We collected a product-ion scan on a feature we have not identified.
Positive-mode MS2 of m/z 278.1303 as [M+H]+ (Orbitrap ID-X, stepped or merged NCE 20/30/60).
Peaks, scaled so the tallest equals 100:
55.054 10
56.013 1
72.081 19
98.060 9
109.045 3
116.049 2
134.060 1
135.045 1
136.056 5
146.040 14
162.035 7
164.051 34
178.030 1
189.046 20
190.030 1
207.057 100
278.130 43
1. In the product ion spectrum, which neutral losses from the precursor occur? C4H9N (pyrrolidine) to 207.057
2. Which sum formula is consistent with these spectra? C14H16FN3O2
3. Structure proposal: O=C1NCCc2c1ccc(NC(=O)N1CCCC1)c2F
